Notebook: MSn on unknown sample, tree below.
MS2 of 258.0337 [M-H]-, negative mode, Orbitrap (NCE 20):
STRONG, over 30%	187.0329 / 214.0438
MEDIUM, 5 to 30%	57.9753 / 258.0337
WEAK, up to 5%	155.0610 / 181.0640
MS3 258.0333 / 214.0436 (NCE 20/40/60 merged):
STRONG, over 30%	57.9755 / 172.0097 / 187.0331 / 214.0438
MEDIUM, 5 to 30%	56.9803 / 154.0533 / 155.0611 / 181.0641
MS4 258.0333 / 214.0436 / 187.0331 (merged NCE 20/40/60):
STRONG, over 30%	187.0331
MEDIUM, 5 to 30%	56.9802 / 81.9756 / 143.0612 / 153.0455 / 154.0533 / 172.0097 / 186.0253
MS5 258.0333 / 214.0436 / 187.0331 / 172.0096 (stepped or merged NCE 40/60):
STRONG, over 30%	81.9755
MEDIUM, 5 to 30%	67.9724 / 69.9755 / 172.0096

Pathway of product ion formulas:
C12H8N3O2S-, minus CO2 gives C11H8N3S-, minus CHN gives C10H7N2S-, minus CH3 gives C9H4N2S-
Predicted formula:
C12H9N3O2S
Structure, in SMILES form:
O=C([O-])C[n+]1c(-c2cscn2)[nH]c2ccccc21
Give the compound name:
[2-(1,3-thiazol-4-yl)-1H-benzimidazol-1-yl]acetic acid
